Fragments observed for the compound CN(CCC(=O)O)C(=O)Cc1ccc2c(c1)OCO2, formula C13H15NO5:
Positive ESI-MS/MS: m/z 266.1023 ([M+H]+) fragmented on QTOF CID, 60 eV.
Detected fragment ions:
mz,INTENSITY,ion
77.038,1.00,C6H5+
79.054,0.16,C6H7+
86.061,0.04,C4H8NO+
105.034,0.28,C7H5O+
135.045,0.97,C8H7O2+
CCS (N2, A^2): 157.8
